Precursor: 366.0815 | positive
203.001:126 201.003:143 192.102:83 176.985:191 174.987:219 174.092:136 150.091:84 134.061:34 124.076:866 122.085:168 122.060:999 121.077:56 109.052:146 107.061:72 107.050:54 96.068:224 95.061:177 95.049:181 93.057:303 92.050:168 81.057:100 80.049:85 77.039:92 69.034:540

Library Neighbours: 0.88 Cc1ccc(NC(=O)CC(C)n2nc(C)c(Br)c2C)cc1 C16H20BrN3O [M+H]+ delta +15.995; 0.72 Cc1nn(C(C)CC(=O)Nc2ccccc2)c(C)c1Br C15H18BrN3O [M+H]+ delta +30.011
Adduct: [M+H]+
Formula: C16H20BrN3O2
Smiles: COc1ccc(NC(=O)CC(C)n2nc(C)c(Br)c2C)cc1
Instrument: Bruker timsTOF Pro 2
Collision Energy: 60 eV
Ccs: 181.1
